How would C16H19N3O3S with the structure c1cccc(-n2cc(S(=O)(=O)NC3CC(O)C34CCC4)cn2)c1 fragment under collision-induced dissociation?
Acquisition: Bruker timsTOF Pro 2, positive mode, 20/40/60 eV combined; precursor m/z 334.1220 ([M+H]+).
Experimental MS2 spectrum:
77.040 (11); 89.039 (5); 91.056 (7); 104.050 (24); 108.082 (7); 115.055 (22); 116.050 (8); 117.058 (13); 118.061 (12); 143.061 (24); 144.069 (39); 145.077 (47); 207.023 (86); 224.050 (37); 316.112 (5); 334.123 (100)
